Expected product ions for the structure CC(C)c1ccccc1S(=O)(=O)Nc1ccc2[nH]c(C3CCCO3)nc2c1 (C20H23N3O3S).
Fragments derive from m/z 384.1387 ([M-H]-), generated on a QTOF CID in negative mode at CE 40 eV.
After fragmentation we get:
strong (>30%): 384.138
medium (5-30%): 156.057 183.048 201.091 202.098 274.135 275.142 290.166 313.089 320.177 339.105 354.128 366.127
weak (<5%): 164.030 260.119 328.112
